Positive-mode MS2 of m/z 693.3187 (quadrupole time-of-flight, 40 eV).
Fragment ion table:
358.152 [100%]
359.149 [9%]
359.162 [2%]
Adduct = [2M+Na]+
Neutral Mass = 335.1634
Formula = C20H21N3O2
